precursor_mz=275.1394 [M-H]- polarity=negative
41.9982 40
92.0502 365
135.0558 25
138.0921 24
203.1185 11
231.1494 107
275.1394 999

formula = C15H20N2O3
fragments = 231.1494 C14H19N2O-, 92.0502 C6H6N-, 41.9982 CNO-
neutral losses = CO2 (carbon dioxide) to 231.1494
diagnostic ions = 41.9982 = cyanate
smiles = Cc1cc(C(=O)N2CCC(CCC(=O)O)CC2)ccn1
instrument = Orbitrap ID-X, MSn scans merged into one pseudo-MS2
collision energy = stepped or merged NCE 20/40/45/60
